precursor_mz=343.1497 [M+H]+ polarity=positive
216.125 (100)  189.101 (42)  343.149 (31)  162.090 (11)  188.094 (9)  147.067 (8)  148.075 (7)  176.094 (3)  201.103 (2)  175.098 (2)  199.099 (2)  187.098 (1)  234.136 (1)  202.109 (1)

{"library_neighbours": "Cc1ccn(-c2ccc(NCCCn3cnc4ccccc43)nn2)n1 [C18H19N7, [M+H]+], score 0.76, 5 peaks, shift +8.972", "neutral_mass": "342.1416", "candidate_formulas": "C10H23ClN6O5 (+1.7 ppm), C21H20F2O2 (-2.1 ppm), C14H17F3N6O (+2.4 ppm), C12H23FN2O8 (-4.2 ppm), C19H19F5 (+5.1 ppm); 62 CHNOPSFCl formulas within 10 ppm", "formula": "C14H17F3N6O", "precursor_ion": "C14H18F3N6O+", "groups": "amide; pyrrolidine; pyrazole; pyrimidine; trifluoromethyl", "smiles": "Cc1nc(N2CCCC2C(=O)NCC(F)(F)F)c2cnn(C)c2n1", "instrument": "Bruker timsTOF Pro 2", "collision_energy": "40 eV", "ccs": "173.6"}
